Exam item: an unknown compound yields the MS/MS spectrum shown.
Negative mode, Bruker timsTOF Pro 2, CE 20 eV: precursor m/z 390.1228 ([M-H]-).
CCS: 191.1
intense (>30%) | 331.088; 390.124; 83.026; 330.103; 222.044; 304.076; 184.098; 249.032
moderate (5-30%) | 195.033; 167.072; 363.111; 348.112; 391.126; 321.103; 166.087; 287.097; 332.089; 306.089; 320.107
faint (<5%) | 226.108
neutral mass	391.1299
precursor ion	C19H21ClN3O4-
formula	C19H22ClN3O4
rdbe	10
groups	carboxylic acid; amide; benzene ring; aryl chloride
smiles	Cc1nc(C(NC(=O)CC2CCC(C(=O)O)CC2)c2ccc(Cl)cc2)no1
